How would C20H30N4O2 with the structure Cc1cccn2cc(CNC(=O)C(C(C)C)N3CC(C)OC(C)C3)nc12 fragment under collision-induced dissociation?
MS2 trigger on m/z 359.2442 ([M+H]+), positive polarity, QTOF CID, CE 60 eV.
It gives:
68.0501 <4> "C4H6N+"; 70.0659 <5> "C4H8N+"; 79.0550 <2> "C6H7+"; 82.0658 <2> "C5H8N+"; 84.0815 <3> "C5H10N+"
86.0971 <5> "C5H12N+"; 94.0655 <3> "C6H8N+"; 95.0863 <4> "C7H11+"; 96.0813 <21> "C6H10N+"; 98.0963 <2> "C6H12N+"
112.1126 <13> "C7H14N+"; 114.0917 <53> "C6H12NO+"; 119.0603 <5> "C7H7N2+"; 126.1278 <3> "C8H16N+"; 128.1071 <3> "C7H14NO+"
140.1074 <9> "C8H14NO+"; 145.0767 <11> "C9H9N2+"; 155.1310 <8>; 170.1545 <100> "C10H20NO+"
